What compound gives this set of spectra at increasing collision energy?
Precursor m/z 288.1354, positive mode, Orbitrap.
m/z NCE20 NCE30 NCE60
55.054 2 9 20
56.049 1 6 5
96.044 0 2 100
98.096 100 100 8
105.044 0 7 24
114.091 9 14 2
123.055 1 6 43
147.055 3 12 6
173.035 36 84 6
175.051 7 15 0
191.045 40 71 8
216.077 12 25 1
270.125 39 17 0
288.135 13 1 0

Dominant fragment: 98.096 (C6H12N+) at low energy, 96.044 (C5H6NO+) at high energy.
Adduct	[M+H]+
Fragments	270.125 C15H16N3O2+, 216.077 C11H10N3O2+, 175.051 C9H7N2O2+, 173.035 C9H5N2O2+, 147.055 C8H7N2O+, 114.091 C6H12NO+, 98.096 C6H12N+, 96.044 C5H6NO+
Formula	C15H17N3O3
Name	N-cyclobutyl-N-(2-hydroxyethyl)-4-oxo-4H-pyrido[1,2-a]pyrimidine-3-carboxamide
Smiles	O=C(c1cnc2ccccn2c1=O)N(CCO)C1CCC1
